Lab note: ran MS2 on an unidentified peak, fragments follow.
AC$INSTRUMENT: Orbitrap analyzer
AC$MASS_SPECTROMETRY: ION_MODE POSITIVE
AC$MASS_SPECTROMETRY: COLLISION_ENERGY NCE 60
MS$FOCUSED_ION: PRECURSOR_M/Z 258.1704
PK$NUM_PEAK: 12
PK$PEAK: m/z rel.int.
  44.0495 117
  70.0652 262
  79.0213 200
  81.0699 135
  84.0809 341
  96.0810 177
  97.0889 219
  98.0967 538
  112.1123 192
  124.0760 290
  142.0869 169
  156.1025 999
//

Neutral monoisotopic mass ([M+H]+): 258.1704 - 1.0073 = 257.1631 Da
Mass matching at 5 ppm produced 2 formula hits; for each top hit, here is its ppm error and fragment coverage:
C13H23NO4 +1.6 ppm, 94%
C14H19N5 -3.6 ppm, 54%
Note: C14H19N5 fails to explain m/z 156.1025, but C13H23NO4 accounts for it as C8H14NO2+.
Fragment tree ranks C13H23NO4 first (+1.6 ppm, RDBE 3).
Taking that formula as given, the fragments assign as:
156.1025 C8H14NO2+, loss of C5H10O2
142.0869 C7H12NO2+, loss of C6H12O2
124.0760 C7H10NO+, loss of C6H14O3
112.1123 C7H14N+, loss of C6H10O4
98.0967 C6H12N+, loss of C7H12O4
97.0889 C6H11N+, loss of C7H13O4
96.0810 C6H10N+, loss of C7H14O4
84.0809 C5H10N+, loss of C8H14O4; tetrahydropyridinium (piperidine type)
70.0652 C4H8N+, loss of C9H16O4
Q: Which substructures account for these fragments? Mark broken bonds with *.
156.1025 *N1CCCC(C)(C(=O)OC)C1
98.0967 *N1CCCC(*)(C)C1
97.0889 *N1CCCC(*)(C)C1
96.0810 *N1CCCC(*)(C)C1
Formula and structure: C13H23NO4; COC(=O)C1(C)CCCN(C(=O)OC(C)(C)C)C1
